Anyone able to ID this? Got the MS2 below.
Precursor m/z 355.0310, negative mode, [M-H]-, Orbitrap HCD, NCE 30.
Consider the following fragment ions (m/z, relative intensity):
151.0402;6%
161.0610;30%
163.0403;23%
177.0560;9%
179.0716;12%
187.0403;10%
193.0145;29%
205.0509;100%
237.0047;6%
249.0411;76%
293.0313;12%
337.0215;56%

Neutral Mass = 356.0380
Precursor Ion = C14H11O11-
Fragments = 337.0215 C14H9O10-; 293.0313 C13H9O8-; 249.0411 C12H9O6-; 193.0145 C9H5O5-; 163.0403 C9H7O3-
Formula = C14H12O11
Smiles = O=C(O)CC(C(=O)O)C1c2c(cc(O)c(O)c2O)C(=O)OC1C(=O)O
Name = (2R)-2-[(3S)-3-carboxy-5,6,7-trihydroxy-1-oxo-3,4-dihydro-1H-2-benzopyran-4-yl]butanedioic acid
Main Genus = Phyllanthus
